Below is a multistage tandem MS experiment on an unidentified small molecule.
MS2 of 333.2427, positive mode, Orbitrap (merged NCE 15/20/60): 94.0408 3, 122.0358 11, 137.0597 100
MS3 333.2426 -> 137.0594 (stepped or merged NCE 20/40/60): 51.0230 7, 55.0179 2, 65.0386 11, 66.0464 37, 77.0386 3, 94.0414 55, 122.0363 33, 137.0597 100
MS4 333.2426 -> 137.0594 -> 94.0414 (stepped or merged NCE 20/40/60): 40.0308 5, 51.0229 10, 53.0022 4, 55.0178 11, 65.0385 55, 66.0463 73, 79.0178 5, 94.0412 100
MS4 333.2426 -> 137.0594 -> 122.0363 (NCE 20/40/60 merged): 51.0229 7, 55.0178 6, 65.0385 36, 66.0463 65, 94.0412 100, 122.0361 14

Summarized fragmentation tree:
C21H33O3+ -(C13H24O)-> C8H9O2+ -(C2H3O)-> C6H6O+
C21H33O3+ -(C13H24O)-> C8H9O2+ -(CH3)-> C7H6O2+
Question: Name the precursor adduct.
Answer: [M+H]+
Question: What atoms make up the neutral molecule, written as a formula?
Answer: C21H32O3
Question: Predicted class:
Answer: Benzenoids > Phenols
Question: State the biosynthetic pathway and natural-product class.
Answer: Polyketides / Aromatic polyketides / Catechols with side chains
Question: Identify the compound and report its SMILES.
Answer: CCCCCCCCCC=CC(=O)CCc1ccc(O)c(OC)c1
Question: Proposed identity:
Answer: 10-Shogaol
Question: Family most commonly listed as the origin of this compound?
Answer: Zingiberaceae
